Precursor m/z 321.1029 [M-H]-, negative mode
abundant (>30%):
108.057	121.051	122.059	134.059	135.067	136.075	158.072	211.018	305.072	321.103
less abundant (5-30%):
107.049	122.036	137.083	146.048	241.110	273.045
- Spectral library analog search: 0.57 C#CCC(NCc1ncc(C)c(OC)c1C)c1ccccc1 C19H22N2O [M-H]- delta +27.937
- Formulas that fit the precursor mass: C14H18N4O3S (+0.7 ppm), C22H14N2O (-1.4 ppm), C13H20ClFN2O4 (+1.9 ppm), C9H18F4N4O2S (+4.7 ppm), C10H20F2O9 (+8.2 ppm); 59 CHNOPSFCl formulas within 10 ppm
- Formula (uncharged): C14H18N4O3S
- Give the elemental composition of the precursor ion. C14H17N4O3S-
- Which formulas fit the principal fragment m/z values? 305.072 C13H13N4O3S-; 137.083 C6H9N4-; 135.067 C6H7N4-; 121.051 C5H5N4-; 108.057 C5H6N3-
- From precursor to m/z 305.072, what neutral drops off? CH4
- In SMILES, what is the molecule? COc1ccc(C)cc1S(=O)(=O)Nc1nc(C2CC2)nn1C
- Instrument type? Bruker timsTOF Pro 2
- Energy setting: 40 eV
- CCS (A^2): 173.0
